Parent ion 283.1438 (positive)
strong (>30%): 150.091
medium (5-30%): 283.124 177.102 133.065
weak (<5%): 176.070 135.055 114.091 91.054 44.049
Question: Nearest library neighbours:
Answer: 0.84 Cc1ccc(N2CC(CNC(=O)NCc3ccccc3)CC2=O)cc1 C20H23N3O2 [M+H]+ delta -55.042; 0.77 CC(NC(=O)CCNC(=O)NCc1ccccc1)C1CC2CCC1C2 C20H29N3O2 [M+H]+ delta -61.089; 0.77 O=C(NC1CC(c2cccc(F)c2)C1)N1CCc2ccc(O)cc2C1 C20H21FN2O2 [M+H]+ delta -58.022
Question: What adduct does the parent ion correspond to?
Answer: [M+H]+
Question: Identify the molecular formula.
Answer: C17H18N2O2
Question: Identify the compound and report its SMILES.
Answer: C1COc2ccccc2CN1C(=O)NCc1ccccc1
Question: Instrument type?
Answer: Orbitrap ID-X
Question: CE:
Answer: NCE 20
